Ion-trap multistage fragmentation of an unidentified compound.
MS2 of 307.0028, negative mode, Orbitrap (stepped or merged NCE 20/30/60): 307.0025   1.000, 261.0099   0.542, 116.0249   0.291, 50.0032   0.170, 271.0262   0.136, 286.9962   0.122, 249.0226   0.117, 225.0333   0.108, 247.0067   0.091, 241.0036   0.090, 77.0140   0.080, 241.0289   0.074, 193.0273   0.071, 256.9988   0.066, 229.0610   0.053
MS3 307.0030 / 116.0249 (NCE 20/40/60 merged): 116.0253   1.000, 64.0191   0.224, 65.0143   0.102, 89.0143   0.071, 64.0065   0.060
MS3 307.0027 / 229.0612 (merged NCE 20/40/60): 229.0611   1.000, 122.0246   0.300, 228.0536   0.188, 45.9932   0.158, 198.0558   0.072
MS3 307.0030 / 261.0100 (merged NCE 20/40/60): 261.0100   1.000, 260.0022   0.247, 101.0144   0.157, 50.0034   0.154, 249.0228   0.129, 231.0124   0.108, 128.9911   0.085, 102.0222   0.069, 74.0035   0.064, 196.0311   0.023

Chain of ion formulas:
C12H5ClFN4O3-, minus C6H3ClFNO3 gives C6H2N3-
C12H5ClFN4O3-, minus NO2 gives C12H5ClFN3O-
1. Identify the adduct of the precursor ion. [M-H]-
2. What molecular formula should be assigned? C12H6ClFN4O3
3. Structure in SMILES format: O=[N+]([O-])c1c(Nc2cc(F)cc(Cl)c2)ccc2nonc12
